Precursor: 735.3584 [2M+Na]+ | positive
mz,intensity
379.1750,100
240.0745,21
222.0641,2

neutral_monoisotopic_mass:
356.1848
What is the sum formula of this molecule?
C19H24N4O3
Annotated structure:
O=C(O)CCC1CCCCN1C(=O)CCc1nncn1-c1ccccc1
Instrument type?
Bruker timsTOF Pro 2
Energy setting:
60 eV
CCS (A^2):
268.4
